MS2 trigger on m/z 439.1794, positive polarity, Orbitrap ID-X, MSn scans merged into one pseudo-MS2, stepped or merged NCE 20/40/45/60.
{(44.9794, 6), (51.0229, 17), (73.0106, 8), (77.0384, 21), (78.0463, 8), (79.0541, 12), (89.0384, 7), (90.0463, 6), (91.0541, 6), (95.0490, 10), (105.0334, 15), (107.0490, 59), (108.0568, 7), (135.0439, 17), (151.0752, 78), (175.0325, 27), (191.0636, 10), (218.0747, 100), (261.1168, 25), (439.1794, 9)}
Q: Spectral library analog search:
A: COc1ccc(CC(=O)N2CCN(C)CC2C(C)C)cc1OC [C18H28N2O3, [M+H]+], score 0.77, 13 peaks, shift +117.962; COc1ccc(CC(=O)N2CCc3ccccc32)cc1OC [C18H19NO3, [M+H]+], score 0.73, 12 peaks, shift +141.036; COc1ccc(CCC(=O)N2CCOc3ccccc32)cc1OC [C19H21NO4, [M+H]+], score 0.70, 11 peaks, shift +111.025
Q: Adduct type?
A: [M+H]+
Q: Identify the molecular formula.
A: C23H26N4O3S
Q: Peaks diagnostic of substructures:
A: 107.0490 = hydroxybenzyl, 77.0384 = phenyl
Q: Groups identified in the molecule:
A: amide; methoxy; benzene ring; pyridine; piperazine; thiazole
Q: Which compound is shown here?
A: 2-(3,4-DIMETHOXYPHENYL)-1-{4-[5-(4-METHYL-1,3-THIAZOL-2-YL)PYRIDIN-2-YL]PIPERAZIN-1-YL}ETHAN-1-ONE
Q: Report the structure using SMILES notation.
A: COc1ccc(CC(=O)N2CCN(c3ccc(-c4nc(C)cs4)cn3)CC2)cc1OC
